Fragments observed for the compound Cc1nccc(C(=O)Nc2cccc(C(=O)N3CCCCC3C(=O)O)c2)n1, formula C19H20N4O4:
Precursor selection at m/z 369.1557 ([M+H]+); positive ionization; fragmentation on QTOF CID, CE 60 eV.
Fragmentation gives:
>30%: m/z 90.035	93.046	116.051	118.030	143.061	146.026	171.056	184.088
Collision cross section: 193.3
